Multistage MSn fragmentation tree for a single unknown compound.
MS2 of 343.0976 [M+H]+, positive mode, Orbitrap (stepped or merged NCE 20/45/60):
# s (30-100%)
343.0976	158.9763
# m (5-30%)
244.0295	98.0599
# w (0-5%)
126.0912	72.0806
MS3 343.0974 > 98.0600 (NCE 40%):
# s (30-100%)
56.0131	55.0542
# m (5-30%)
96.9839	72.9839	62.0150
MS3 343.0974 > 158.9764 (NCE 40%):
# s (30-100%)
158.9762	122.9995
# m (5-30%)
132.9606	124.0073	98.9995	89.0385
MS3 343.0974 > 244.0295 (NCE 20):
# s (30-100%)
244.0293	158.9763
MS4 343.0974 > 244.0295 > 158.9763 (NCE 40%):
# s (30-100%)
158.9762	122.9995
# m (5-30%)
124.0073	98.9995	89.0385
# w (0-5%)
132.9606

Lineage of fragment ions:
C16H21Cl2N2O2+ -(C11H13Cl2NO)-> C5H8NO+
C16H21Cl2N2O2+ -(C9H16N2O2)-> C7H5Cl2+
C16H21Cl2N2O2+ -(C5H9NO)-> C11H12Cl2NO+ -(C4H7NO)-> C7H5Cl2+
Top-ranked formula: C16H20Cl2N2O2. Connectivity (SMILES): O=C(C1CN(Cc2ccc(Cl)cc2Cl)CCO1)N1CCCC1.
